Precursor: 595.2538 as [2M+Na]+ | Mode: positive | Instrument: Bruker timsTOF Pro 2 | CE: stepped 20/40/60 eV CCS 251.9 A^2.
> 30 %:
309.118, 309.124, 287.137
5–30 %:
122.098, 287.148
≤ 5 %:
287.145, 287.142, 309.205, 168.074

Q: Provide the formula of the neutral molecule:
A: C16H18N2O3
Q: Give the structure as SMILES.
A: COC(=O)c1cncc(C(=O)N2CC3CC=CCC3C2)c1
Q: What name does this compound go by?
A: methyl 5-(2,3,3a,4,7,7a-hexahydro-1H-isoindole-2-carbonyl)pyridine-3-carboxylate
